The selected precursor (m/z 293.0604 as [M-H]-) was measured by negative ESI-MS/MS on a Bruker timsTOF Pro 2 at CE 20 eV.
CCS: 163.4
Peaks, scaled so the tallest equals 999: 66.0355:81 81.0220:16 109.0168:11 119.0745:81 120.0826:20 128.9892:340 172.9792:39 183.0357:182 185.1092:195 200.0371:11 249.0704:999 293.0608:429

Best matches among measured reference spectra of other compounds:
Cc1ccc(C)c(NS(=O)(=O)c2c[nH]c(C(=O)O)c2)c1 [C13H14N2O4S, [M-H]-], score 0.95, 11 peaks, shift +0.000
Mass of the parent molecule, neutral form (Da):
294.0674
Neutral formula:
C13H14N2O4S
Predicted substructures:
carboxylic acid, aniline nitrogen, sulfonamide, benzene ring
Write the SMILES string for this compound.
Cc1ccc(NS(=O)(=O)c2c[nH]c(C(=O)O)c2)cc1C
